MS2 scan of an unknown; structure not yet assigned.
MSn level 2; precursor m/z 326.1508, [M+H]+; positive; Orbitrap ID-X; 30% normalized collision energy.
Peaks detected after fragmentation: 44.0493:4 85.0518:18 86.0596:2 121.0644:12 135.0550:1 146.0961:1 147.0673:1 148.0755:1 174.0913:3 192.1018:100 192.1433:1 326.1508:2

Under [M+H]+, neutral M equals 326.1508 - 1.0073 = 325.1435 Da.
Searched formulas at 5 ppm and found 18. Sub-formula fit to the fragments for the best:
C11H19N9OS +0.6 ppm, 100%
C15H20FN3O4 -0.8 ppm, 100%
C16H24NO4P -2.4 ppm, 99%
C18H19N3O3 +2.7 ppm, 100%
Parsimony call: C18H19N3O3 (+2.7 ppm, RDBE 11) beats C11H19N9OS, which covers the fragments equally but needs more heteroatom kinds.
Can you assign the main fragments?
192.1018 C11H14NO2+, loss of C7H6N2O
121.0644 C8H9O+, loss of C10H11N3O2
85.0518 C4H7NO+, loss of C14H13N2O2
44.0493 C2H6N+, loss of C16H14N2O3
Fragmentation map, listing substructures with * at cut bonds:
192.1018 *CCNC(=O)COc1ccccc1C
121.0644 *COc1ccccc1C
85.0518 *CCNC(=O)C*
Compound: Cc1ccccc1OCC(=O)NCCn1cc(-c2ccco2)cn1; Formula: C18H19N3O3
